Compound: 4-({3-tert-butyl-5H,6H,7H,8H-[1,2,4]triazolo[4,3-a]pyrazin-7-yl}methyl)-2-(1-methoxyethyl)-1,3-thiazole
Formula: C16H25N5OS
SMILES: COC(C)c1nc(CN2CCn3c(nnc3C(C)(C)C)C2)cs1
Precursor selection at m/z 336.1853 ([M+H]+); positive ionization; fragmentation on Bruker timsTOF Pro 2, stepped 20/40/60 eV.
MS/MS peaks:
**STRONG (above 30% of base peak)** 180.1374,336.1861 [C16H26N5OS+]
**MEDIUM (5-30%)** 124.0224 [C6H6NS+],156.0482 [C7H10NOS+],165.1136 [C8H13N4+],179.1296 [C9H15N4+],304.1589 [C15H22N5S+]
**WEAK (below 5%)** 126.0375 [C6H8NS+],138.0905,138.1027 [C7H12N3+],151.0982 [C7H11N4+],152.1188 [C8H14N3+]
Ion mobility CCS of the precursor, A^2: 173.8
